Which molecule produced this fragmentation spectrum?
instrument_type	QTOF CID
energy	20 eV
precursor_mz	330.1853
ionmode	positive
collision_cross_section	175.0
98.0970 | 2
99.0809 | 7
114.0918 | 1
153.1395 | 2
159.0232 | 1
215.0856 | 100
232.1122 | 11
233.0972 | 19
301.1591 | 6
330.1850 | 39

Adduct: [M+H]+
Formula: C15H27N3O3S
Smiles: Cc1nn(CC(C)C)c(C)c1S(=O)(=O)NC(C)C1CCOC1
